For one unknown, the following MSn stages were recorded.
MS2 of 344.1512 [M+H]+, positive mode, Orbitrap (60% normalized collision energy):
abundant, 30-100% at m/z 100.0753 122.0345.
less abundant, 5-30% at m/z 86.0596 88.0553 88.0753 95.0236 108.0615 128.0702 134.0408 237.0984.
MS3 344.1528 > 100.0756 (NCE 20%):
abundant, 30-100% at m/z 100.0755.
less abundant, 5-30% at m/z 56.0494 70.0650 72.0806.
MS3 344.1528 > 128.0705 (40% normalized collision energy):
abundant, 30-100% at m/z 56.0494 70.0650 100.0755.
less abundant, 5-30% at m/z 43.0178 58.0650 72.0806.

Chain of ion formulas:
C14H20F2N5O3+ -(C9H10F2N4O2)-> C5H10NO+
C14H20F2N5O3+ -(C8H10F2N4O)-> C6H10NO2+
Best-fit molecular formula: C14H19F2N5O3. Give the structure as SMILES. O=C(Cn1cc(NC(=O)N2CCC(F)(F)C2)cn1)N1CCOCC1.
